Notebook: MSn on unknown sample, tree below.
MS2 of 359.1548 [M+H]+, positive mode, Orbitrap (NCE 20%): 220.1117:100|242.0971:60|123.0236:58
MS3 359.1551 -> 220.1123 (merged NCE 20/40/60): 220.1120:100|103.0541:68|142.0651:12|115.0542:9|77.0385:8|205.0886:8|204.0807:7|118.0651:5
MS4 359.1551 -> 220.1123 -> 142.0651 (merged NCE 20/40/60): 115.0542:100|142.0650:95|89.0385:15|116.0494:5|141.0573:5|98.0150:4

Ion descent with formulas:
C23H20FN2O+ -(C7H6FNO)-> C16H14N+ -(C6H6)-> C10H8N+
Q: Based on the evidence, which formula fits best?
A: C23H19FN2O
Q: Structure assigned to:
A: 4-fluoro-N-[2-(1H-indol-3-yl)-2-phenylethyl]benzamide
Q: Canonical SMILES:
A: O=C(NCC(c1ccccc1)c1c[nH]c2ccccc12)c1ccc(F)cc1
